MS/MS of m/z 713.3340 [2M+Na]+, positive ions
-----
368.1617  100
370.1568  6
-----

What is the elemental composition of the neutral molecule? C15H27N3O4S
MS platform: Bruker timsTOF Pro 2
CE: 40 eV
CCS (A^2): 257.5
